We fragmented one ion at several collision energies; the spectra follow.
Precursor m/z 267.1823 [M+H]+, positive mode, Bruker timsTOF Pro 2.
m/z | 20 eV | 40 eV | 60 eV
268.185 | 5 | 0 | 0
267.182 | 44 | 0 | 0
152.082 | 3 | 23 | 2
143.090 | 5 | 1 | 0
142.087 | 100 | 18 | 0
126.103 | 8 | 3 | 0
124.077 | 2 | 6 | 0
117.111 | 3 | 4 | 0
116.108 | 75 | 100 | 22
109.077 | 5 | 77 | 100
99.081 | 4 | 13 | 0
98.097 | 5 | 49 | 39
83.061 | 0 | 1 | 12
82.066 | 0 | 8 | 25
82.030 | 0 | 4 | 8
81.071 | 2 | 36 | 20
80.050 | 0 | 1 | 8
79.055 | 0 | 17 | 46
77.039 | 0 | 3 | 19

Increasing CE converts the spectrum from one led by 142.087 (C7H12NO2+) to one led by 109.077 (C6H9N2+).
Fragments: 152.082 C7H10N3O+; 142.087 C7H12NO2+; 116.108 C6H14NO+; 109.077 C6H9N2+; 99.081 C6H11O+; 98.097 C6H12N+; 83.061 C4H7N2+; 82.066 C5H8N+
Formula: C13H22N4O2
Smiles: Cn1cc(CCNC(=O)N2CCC(CO)CC2)cn1
